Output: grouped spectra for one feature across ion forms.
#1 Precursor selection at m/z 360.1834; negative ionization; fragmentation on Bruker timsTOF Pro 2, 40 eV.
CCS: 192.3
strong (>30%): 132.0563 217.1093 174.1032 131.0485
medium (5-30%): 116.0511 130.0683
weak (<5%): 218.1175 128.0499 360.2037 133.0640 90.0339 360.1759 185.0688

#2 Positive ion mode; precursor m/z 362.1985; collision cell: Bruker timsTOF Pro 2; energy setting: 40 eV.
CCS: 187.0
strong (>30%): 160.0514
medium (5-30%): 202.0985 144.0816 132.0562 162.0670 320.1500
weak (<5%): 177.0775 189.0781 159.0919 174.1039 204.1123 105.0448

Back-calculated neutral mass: 361.1907 from 360.1834 as [M-H]-, 361.1912 from 362.1985 as [M+H]+.
Deduce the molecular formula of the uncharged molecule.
C21H23N5O
Key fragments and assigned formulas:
from the [M-H]- precursor, 217.1093 C11H13N4O-; 174.1032 C10H12N3-; 132.0563 C7H6N3-; 130.0683 C9H8N-; 116.0511 C8H6N-
Top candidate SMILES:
Cc1nc2c(cnn2C(C)C)cc1C(=O)NCCc1c[nH]c2ccccc12
